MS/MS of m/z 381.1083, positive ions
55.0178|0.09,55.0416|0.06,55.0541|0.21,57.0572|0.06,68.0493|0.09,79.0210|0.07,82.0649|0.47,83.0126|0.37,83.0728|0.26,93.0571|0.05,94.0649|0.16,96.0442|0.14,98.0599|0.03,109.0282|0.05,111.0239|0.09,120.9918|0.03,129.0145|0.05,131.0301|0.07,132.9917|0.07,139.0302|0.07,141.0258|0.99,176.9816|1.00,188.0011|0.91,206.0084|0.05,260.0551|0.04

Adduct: [M+H]+
Candidate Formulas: C20H22ClFO2S (-0.7 ppm), C18H18F2N2O3S (+1.1 ppm), C17H17FN2O7 (-2.5 ppm), C13H18F6N2O2S (+4.5 ppm); 80 CHNOPSFCl formulas within 5 ppm
Formula: C18H18F2N2O3S
Fragments: 176.9816 C6H3F2O2S+; 96.0442 C5H6NO+; 94.0649 C6H8N+; 83.0728 C5H9N+; 82.0649 C5H8N+; 68.0493 C4H6N+; 55.0541 C4H7+; 55.0178 C3H3O+
Smiles: O=C(Nc1ccccc1)C1CCN(S(=O)(=O)c2cccc(F)c2F)CC1
Instrument: Orbitrap ID-X
Collision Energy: NCE 60%
